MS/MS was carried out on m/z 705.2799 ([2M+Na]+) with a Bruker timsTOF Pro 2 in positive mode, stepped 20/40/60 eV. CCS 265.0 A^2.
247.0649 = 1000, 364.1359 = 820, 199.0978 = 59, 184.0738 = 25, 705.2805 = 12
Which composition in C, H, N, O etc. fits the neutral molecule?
C20H23NO2S
What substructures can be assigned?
amide, benzene ring
Molecular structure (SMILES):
c1cccc(C(C)N(C)C(=O)CS(=O)CC=Cc2ccccc2)c1
